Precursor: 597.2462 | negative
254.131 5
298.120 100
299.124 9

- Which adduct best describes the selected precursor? [2M-H]-
- Neutral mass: 299.1270
- Molecular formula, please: C16H17N3O3
- Assign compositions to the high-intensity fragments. 298.120 C16H16N3O3-, 254.131 C15H16N3O-
- In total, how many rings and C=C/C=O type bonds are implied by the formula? 10
- Substructure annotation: carboxylic acid, amide, benzene ring, pyrazole
- Annotation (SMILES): CC1(c2ccccc2)CC(C(=O)Nc2cc(C(=O)O)[nH]n2)C1
- Best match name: 3-(3-methyl-3-phenylcyclobutaneamido)-1H-pyrazole-5-carboxylic acid
- Which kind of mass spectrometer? Bruker timsTOF Pro 2
- Collision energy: 20 eV
- CCS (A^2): 254.8
